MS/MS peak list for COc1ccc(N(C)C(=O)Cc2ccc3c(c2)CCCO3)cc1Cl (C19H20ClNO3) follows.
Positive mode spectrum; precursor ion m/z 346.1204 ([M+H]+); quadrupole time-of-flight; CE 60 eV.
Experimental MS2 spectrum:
77.0390 4
79.0548 3
91.0548 71
104.0618 3
105.0697 3
107.0495 2
117.0704 5
119.0496 56
119.0862 6
122.0606 34
128.0622 3
129.0702 3
132.0574 5
137.0840 11
142.0062 8
147.0809 100
156.0216 5
157.0288 4
162.0554 3
170.0369 2
Collision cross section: 188.5
